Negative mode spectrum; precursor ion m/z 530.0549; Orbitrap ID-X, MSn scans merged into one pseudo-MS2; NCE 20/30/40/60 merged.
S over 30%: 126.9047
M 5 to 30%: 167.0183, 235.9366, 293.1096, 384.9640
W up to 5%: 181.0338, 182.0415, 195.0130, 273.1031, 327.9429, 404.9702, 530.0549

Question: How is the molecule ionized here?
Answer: [M-H]-
Question: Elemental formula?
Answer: C21H21F3IN3O2
Question: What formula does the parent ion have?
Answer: C21H20F3IN3O2-
Question: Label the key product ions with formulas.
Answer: 235.9366 C6H4FIN-, 167.0183 C8H3F2NO-, 126.9047 I-
Question: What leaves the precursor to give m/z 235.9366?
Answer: C15H16F2N2O2
Question: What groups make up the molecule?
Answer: amide; alcohol; secondary amine; aniline nitrogen; benzene ring; piperidine; aryl fluoride
Question: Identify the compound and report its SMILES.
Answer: O=C(c1ccc(F)c(F)c1Nc1ccc(I)cc1F)N1CC(O)(C2CCCCN2)C1
Question: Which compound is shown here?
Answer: Cobimetinib
